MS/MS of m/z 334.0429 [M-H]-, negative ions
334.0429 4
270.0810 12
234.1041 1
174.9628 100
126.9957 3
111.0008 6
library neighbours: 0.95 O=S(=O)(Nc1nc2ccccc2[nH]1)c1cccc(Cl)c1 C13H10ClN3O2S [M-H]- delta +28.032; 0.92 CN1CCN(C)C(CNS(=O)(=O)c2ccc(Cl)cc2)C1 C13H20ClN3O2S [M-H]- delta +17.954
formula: C15H14ClN3O2S
groups: sulfonamide, benzene ring, imidazole, aryl chloride
smiles: Cc1cc2nc(NS(=O)(=O)c3ccc(Cl)cc3)[nH]c2cc1C
instrument: Orbitrap ID-X
collision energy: 45% (normalized)
